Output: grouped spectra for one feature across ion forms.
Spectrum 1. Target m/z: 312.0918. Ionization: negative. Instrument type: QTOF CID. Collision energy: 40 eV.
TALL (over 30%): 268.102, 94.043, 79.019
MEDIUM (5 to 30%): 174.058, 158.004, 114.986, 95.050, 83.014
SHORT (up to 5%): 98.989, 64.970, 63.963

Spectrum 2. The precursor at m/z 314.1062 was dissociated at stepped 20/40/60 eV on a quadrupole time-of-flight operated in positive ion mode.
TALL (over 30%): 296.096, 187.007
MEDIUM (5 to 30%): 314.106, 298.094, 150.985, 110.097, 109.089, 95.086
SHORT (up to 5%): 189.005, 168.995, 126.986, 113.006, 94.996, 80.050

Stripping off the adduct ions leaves 313.0991 from 312.0918 as [M-H]-; 313.0989 from 314.1062 as [M+H]+.
FORMULA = C14H19NO5S
FRAGMENTS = from the [M-H]- precursor, 268.102 C13H18NO3S-, 158.004 C6H6O3S-, 95.050 C6H7O-, 94.043 C6H6O-, 79.019 C5H3O-
SMILES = Cc1oc(C)c(S(=O)(=O)N2CC3CCCC3C2)c1C(=O)O
